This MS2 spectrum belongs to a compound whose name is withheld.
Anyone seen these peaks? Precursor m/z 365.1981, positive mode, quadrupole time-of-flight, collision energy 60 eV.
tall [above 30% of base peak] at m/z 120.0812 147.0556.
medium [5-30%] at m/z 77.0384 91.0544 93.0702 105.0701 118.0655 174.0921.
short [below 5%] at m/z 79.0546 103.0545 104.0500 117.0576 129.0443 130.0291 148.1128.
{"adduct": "[M+H]+", "neutral_mass": "364.1899", "precursor_ion": "C21H25N4O2+", "fragments": "174.0921 C11H12NO+, 147.0556 C8H7N2O+, 120.0812 C8H10N+, 118.0655 C8H8N+, 105.0701 C8H9+, 93.0702 C7H9+, 91.0544 C7H7+, 77.0384 C6H5+", "diagnostic_ions": "91.0544 = benzyl/tropylium; 77.0384 = phenyl", "formula": "C21H24N4O2", "rdbe": "12", "groups": "amide, tertiary amine, benzene ring, pyrimidine", "smiles": "c1cccc2ncn(CCC(=O)NCc3ccccc3CN(C)C)c(=O)c12"}
